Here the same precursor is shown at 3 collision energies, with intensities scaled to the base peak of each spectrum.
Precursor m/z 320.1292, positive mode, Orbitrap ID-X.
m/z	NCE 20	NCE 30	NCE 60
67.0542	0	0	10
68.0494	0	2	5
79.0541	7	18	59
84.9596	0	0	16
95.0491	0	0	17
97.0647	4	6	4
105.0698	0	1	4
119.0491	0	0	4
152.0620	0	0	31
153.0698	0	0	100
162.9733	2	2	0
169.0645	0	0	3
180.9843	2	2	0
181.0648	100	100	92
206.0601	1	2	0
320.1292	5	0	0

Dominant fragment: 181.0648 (C13H9O+) at low energy, 153.0698 (C12H9+) at high energy.
In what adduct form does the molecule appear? [M+H-H2O]+
Base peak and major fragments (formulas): 181.0648 C13H9O+; 153.0698 C12H9+; 152.0620 C12H8+; 95.0491 C6H7O+; 79.0541 C6H7+; 67.0542 C5H7+
Which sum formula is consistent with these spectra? C20H19NO4
SMILES: O=C(O)c1ccccc1-c1ccccc1C(=O)NC1CC2CCC1O2
